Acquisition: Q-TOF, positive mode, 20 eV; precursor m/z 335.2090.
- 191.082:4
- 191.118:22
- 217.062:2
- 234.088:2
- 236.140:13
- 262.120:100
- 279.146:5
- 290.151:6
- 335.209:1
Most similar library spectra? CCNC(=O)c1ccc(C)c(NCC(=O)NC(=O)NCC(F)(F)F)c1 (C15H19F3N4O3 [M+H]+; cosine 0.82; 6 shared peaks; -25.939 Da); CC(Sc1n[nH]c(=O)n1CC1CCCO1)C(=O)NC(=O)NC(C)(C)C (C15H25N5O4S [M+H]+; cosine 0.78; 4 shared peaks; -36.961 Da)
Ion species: [M+H]+
Computed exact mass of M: 334.2005
Formulas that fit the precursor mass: C17H26N4O3 (+3.7 ppm), C12H27ClN8O (+6.2 ppm), C14H30N4O3S (-6.4 ppm), C12H24F2N8O (-7.2 ppm), C16H30O7 (+7.7 ppm); 20 CHNOPSFCl formulas within 10 ppm
Top-ranked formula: C17H26N4O3
Assigned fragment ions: 290.151 C15H20N3O3+; 279.146 C13H19N4O3+; 262.120 C13H16N3O3+; 236.140 C12H18N3O2+; 191.118 C11H15N2O+
Which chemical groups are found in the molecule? amide; imide; aniline nitrogen; urea; benzene ring
Canonical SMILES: Cc1ccc(C(=O)N(C)C)cc1NCC(=O)NC(=O)NC(C)(C)C
